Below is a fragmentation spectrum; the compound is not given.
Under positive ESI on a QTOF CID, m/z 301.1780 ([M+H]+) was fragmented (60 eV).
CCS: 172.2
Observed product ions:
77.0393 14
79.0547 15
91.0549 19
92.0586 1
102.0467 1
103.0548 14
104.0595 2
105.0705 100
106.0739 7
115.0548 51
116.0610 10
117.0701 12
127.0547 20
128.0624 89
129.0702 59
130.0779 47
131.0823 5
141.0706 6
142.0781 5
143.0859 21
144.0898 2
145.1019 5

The [M+H]+ assignment implies a neutral mass of 301.1780 - 1.0073 = 300.1707 Da.
formula_candidates=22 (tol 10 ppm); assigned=C15H20N6O; error=+2.9 ppm; rdbe=9
Main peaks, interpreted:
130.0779 C10H10+, loss of C5H11N6O
129.0702 C10H9+, loss of C5H12N6O
128.0624 C10H8+, loss of C5H13N6O
115.0548 C9H7+, loss of C6H14N6O
105.0705 C8H9+, loss of C7H12N6O
Matched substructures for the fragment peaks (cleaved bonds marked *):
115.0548 *C(*)Cc1ccc(C)cc1
105.0705 *Cc1ccc(C)cc1
The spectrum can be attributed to N-[(2-methyl-2H-1,2,3,4-tetrazol-5-yl)methyl]-3-[(4-methylphenyl)methyl]azetidine-1-carboxamide, C15H20N6O, Cc1ccc(CC2CN(C(=O)NCc3nnn(C)n3)C2)cc1.
